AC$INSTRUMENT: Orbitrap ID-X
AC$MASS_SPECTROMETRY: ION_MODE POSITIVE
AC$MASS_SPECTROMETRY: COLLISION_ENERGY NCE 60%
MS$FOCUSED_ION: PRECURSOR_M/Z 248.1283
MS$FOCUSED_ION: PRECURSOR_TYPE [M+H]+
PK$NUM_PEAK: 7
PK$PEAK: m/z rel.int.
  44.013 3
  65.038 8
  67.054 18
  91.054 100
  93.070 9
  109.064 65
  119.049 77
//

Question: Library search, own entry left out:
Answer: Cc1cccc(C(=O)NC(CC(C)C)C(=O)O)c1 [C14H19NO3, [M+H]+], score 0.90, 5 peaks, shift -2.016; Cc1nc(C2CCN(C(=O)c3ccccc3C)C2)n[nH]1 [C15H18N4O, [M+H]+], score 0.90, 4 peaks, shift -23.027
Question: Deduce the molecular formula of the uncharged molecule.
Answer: C14H17NO3
Question: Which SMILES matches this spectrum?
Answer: Cc1cccc(C(=O)NC2CCC(C(=O)O)C2)c1
